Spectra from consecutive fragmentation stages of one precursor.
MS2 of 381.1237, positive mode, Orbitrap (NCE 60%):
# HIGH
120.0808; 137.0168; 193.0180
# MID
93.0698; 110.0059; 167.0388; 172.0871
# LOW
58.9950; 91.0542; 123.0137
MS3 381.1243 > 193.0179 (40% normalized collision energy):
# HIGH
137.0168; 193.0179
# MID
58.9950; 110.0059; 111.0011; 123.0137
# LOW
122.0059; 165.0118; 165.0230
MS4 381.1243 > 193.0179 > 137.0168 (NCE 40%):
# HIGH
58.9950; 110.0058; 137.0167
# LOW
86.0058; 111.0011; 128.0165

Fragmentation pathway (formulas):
C17H17N8OS+ -(C10H12N4)-> C7H5N4OS+ -(CN2O)-> C6H5N2S+
Adduct: [M+H]+
Formula: C17H16N8OS
Smiles: c1(CNC(=O)Nc2cn[nH]c2-c2nccs2)ccccc1Cn1cncn1
